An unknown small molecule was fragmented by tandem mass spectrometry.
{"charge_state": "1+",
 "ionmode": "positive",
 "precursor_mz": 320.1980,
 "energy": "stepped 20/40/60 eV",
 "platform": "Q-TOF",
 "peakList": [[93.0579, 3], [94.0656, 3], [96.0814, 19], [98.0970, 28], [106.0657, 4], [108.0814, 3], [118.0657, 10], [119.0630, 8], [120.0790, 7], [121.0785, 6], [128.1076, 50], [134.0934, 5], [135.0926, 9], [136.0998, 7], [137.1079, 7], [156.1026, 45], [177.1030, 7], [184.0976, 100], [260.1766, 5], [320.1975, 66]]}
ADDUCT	[M+H]+
NEUTRAL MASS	319.1896
FRAGMENTS	184.0976 C9H14NO3+; 156.1026 C8H14NO2+; 137.1079 C8H13N2+; 135.0926 C8H11N2+; 128.1076 C7H14NO+; 118.0657 C8H8N+; 98.0970 C6H12N+; 96.0814 C6H10N+
FORMULA	C17H25N3O3
RDBE	7
SMILES	CCc1cnccc1CNC(=O)CN1CCCCC(OC)C1=O
